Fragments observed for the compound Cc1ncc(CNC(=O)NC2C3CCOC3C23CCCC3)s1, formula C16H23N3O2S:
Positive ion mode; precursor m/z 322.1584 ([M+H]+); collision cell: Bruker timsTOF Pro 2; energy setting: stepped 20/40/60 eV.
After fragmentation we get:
88.022:10 100.022:27[C4H6NS+] 112.022:32[C5H6NS+] 113.029:21[C5H7NS+] 151.112:31[C10H15O+] 155.028:89[C6H7N2OS+] 168.139:30[C10H18NO+] 322.159:100[C16H24N3O2S+]
